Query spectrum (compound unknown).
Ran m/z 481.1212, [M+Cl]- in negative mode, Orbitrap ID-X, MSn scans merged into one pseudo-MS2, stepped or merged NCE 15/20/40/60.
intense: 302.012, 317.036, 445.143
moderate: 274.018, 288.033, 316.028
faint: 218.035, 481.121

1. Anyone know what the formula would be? C22H24ClFN4O3
2. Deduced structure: COc1cc2ncnc(Nc3ccc(F)c(Cl)c3)c2cc1OCCCN1CCOCC1
3. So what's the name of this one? Gefitinib
